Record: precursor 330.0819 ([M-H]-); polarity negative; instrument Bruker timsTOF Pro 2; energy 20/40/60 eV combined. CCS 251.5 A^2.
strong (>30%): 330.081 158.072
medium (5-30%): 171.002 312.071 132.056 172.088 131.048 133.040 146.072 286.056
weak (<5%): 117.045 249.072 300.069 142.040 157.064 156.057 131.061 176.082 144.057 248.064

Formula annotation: C17H15ClFN3O. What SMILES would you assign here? Fc1ccc(C2CN(c3nc4ccccc4[nH]3)CCO2)cc1Cl.
